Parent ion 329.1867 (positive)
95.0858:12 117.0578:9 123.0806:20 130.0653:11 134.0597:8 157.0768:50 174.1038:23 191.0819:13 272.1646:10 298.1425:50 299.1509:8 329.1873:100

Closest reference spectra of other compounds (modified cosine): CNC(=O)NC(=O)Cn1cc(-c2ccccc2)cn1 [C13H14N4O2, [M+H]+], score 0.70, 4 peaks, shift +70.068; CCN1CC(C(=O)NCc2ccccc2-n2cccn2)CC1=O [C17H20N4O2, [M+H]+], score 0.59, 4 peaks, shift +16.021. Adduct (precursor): [M+H-H2O]+. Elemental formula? C19H26N2O4. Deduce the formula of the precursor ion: C19H25N2O3+. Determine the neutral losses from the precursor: CH5N (methylamine) to 298.1425. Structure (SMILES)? CNC(=O)c1ccc(C)c(NC(=O)CC2(CC(=O)O)CCCCC2)c1. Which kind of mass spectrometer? Bruker timsTOF Pro 2. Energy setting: 20/40/60 eV combined. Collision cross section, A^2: 180.5.
